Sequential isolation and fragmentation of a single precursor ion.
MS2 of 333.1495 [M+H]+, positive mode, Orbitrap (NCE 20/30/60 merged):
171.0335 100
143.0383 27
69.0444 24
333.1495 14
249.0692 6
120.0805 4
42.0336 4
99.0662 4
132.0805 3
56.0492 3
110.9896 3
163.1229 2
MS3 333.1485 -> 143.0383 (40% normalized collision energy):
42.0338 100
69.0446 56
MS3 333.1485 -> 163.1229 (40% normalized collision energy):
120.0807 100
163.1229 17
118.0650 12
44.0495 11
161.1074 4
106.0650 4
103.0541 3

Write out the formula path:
C15H21N6OS+ -(C11H14N2O)-> C4H7N4S+
C15H21N6OS+ -(C5H6N4OS)-> C10H15N2+
Based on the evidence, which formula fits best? C15H20N6OS. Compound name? 2-[(4-amino-5-methyl-4H-1,2,4-triazol-3-yl)sulfanyl]-1-(4-phenylpiperazin-1-yl)ethanone. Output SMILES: Cc1nnc(SCC(=O)N2CCN(c3ccccc3)CC2)n1N.
